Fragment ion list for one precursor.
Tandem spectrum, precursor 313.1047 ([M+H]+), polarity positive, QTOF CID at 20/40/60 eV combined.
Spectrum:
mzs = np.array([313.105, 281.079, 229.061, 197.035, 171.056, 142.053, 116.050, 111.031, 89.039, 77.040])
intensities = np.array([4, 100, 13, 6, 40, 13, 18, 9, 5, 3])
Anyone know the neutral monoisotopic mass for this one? 312.0971
m/z 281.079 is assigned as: C13H9N6O2+
Any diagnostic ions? 77.040 = phenyl
Which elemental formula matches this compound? C14H12N6O3
Q: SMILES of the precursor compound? COC(=O)c1cc(C(=O)Nc2nnc[nH]2)n(-c2ccccc2)n1
